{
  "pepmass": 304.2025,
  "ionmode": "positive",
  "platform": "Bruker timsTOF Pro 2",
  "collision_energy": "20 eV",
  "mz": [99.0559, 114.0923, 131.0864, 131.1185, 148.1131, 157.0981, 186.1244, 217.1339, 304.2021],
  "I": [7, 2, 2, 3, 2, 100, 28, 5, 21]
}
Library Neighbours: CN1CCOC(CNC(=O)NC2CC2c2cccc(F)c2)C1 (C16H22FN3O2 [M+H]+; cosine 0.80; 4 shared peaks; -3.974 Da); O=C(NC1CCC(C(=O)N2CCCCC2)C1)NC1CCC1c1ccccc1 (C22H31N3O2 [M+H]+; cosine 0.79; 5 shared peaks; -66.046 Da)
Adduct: [M+H]+
Formula: C17H25N3O2
Precursor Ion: C17H26N3O2+
Fragments: 217.1339 C13H17N2O+; 186.1244 C8H16N3O2+; 157.0981 C7H13N2O2+; 131.1185 C6H15N2O+; 99.0559 C4H7N2O+
Smiles: CC1CN(C(=O)NCCN2CCOCC2)C1c1ccccc1
